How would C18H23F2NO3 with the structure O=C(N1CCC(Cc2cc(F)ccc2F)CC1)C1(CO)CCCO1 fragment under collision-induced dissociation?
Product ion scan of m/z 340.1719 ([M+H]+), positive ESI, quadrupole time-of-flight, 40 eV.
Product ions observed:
83.050 (11); 101.060 (74); 127.036 (69); 141.052 (10); 153.052 (41); 212.125 (100); 238.105 (10); 240.120 (17)
Collision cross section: 179.8
